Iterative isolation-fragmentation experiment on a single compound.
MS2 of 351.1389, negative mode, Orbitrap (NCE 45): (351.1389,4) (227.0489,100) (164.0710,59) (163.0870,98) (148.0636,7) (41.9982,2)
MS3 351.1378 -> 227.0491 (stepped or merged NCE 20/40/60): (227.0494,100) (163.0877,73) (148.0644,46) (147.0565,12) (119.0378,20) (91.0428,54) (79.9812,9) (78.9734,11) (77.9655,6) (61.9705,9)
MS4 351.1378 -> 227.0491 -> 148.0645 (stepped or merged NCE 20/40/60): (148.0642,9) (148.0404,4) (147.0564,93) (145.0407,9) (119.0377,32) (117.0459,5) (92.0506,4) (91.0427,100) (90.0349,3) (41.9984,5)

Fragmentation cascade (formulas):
C17H23N2O4S- -(C8H12O)-> C9H11N2O3S-
Adduct: [M-H]-
Formula: C17H24N2O4S
Smiles: CC1(C)C(C(=O)NS(=O)(=O)c2ccc(C(=O)N(C)C)cc2)C1(C)C
